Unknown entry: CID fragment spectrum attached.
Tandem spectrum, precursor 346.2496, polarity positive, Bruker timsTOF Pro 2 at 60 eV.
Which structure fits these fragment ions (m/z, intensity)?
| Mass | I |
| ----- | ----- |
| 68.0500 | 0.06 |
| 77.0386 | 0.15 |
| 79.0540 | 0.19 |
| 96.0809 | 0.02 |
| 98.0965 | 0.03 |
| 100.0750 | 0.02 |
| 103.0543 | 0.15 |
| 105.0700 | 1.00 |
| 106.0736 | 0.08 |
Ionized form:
[M+H]+
Formula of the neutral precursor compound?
C20H31N3O2
Detected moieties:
amide, methoxy, secondary amine, tertiary amine, benzene ring, piperidine, pyrrolidine
SMILES:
COC1CNC(C(=O)NCC2CCN(Cc3ccc(C)cc3)CC2)C1
Common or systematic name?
(2R,4S)-4-methoxy-N-({1-[(4-methylphenyl)methyl]piperidin-4-yl}methyl)pyrrolidine-2-carboxamide
